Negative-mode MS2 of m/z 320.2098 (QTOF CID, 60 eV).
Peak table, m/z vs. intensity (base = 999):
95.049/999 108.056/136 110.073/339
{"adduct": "[M-H]-", "formula": "C16H27N5O2", "fragments": "110.073 C5H8N3-; 108.056 C5H6N3-; 95.049 C6H7O-", "smiles": "Cc1cc(NC(=O)NC2CCN(CC3CCOC3)CC2)n(C)n1"}
